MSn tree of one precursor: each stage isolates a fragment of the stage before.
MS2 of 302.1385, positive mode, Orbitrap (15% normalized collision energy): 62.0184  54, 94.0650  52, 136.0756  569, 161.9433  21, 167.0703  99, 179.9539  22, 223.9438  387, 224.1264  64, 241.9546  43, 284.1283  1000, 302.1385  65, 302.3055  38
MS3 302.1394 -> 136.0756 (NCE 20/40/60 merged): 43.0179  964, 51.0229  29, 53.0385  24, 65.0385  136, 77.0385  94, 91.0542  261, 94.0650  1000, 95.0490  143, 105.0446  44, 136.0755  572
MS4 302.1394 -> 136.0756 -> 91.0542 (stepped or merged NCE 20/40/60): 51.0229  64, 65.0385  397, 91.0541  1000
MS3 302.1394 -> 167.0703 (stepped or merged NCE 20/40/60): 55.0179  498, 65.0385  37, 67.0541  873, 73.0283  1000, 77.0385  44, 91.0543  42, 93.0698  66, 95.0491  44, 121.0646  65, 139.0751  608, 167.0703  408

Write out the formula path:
C17H20NO4+ -(C9H10O3)-> C8H10NO+ -(CH3NO)-> C7H7+
C17H20NO4+ -(C8H9NO)-> C9H11O3+
ADDUCT	[M+H]+
FORMULA	C17H19NO4
SMILES	CC(=O)c1cccc(NC(=O)C2C3CCC(C3)C2C(=O)O)c1
NAME	3-[(3-acetylphenyl)carbamoyl]bicyclo[2.2.1]heptane-2-carboxylic acid
